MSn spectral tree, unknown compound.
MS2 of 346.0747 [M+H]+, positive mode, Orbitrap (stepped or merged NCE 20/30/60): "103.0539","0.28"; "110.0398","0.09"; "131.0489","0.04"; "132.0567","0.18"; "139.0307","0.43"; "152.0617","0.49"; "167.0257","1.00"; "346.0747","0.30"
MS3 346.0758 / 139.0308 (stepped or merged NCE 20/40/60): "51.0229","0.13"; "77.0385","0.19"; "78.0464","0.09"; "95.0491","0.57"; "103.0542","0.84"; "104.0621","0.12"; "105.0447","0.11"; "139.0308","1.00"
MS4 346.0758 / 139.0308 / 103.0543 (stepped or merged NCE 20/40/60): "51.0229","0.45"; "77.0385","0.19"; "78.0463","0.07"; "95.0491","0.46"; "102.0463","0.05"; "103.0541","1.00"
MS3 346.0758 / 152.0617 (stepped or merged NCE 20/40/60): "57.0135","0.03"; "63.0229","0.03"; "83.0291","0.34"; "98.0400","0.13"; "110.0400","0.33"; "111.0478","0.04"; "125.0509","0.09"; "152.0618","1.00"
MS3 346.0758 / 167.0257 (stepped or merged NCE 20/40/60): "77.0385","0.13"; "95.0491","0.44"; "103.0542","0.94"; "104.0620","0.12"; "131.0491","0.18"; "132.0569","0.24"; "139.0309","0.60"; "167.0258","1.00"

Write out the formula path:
C17H14ClFN3O2+, minus C9H6FN3O2 gives C8H8Cl+, minus ClH gives C8H7+
C17H14ClFN3O2+, minus C10H7ClO2 gives C7H7FN3+
C17H14ClFN3O2+, minus C8H6FN3O gives C9H8ClO+
formula: C17H13ClFN3O2
smiles: O=C(Nc1n[nH]c2ccc(F)cc12)C1CCOc2ccc(Cl)cc21
